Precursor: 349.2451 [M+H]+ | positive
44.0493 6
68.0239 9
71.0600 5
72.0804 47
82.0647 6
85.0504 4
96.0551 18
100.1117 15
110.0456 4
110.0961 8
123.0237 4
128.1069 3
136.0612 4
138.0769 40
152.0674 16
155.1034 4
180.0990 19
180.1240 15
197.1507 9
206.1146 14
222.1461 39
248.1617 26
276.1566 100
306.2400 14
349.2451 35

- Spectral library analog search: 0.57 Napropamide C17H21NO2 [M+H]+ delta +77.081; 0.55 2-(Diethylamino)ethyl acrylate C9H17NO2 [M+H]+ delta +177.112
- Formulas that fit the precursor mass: C15H32N4O5 (+1.6 ppm), C16H28N8O (-2.3 ppm), C18H37ClN2S (+3.5 ppm), C20H35ClF2 (-4.9 ppm); 8 CHNOPSFCl formulas within 5 ppm
- Molecular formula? C16H28N8O
- Annotated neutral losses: C4H11N (diethylamine) to 276.1566
- Suggested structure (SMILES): CCNc1nc(NC(C)C)nc(N(C#N)C(C)C(=O)N(CC)CC)n1
- Instrument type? Orbitrap ID-X
- Which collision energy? stepped or merged NCE 20/30/60
